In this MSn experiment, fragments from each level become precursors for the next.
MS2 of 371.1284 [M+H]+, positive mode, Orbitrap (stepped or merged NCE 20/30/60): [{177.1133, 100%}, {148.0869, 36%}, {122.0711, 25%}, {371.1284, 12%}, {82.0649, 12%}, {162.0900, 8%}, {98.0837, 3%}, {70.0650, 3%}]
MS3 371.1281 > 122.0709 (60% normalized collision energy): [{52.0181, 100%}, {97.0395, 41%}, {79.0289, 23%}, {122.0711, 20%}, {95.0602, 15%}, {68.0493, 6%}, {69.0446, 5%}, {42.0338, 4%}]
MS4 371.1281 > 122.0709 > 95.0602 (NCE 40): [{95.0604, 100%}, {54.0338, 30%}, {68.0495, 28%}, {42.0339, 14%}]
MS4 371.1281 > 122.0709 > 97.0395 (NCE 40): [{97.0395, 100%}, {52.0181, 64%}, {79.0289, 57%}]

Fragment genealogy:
C17H19N6O2S+ -(C11H11N3O2S)-> C6H8N3+ -(CHN)-> C5H7N2+
{"formula": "C17H18N6O2S", "smiles": "O=C(CN1CCN(c2cnccn2)CC1)Nc1nc(-c2ccco2)cs1"}
